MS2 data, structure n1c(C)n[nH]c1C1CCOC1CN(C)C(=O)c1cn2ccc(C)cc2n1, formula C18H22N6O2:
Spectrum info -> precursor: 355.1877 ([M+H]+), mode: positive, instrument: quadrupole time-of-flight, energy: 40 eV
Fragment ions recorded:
<masses>159.0557 166.0978 136.0872 190.0980 124.0871 131.0607 138.1027 148.0868 179.1294 172.0877 122.0719 355.1879 96.0810</masses>
<heights>100 29 13 10 9 8 6 4 3 3 3 2 2</heights>
<ann>"C9H7N2O+" "C8H12N3O+" "C7H10N3+" "C10H12N3O+" "C6H10N3+" "C8H7N2+" "C7H12N3+" "C8H10N3+" "C9H15N4+" "C10H10N3+" "C6H8N3+" "C18H23N6O2+" "C6H10N+"</ann>
